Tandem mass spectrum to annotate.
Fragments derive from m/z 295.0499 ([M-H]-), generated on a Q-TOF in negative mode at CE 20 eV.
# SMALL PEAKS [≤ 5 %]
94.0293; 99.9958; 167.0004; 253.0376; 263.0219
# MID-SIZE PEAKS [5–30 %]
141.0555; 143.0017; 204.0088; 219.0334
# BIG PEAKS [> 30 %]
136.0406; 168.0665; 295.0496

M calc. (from [M-H]-): 295.0499 + 1.0073 = 296.0572 Da
formula_candidates=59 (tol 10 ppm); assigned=C13H13ClN2O4; error=+2.7 ppm; rdbe=8
Breaking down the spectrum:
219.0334 C11H8ClN2O-, loss of C2H4O3
168.0665 C8H10NO3-, loss of C5H2ClNO
143.0017 C5H4ClN2O-, loss of C8H8O3
141.0555 C7H9O3-, loss of C6H3ClN2O
136.0406 C7H6NO2-, loss of C6H6ClNO2
Pieces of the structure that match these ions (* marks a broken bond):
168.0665 *NCc1cc(C(=O)OC)c(C)o1
143.0017 *NC(=O)c1cc(Cl)c[nH]1
141.0555 *c1cc(C(=O)OC)c(C)o1
Verdict: methyl 5-{[(4-chloro-1H-pyrrol-2-yl)formamido]methyl}-2-methylfuran-3-carboxylate, formula C13H13ClN2O4, SMILES COC(=O)c1cc(CNC(=O)c2cc(Cl)c[nH]2)oc1C.
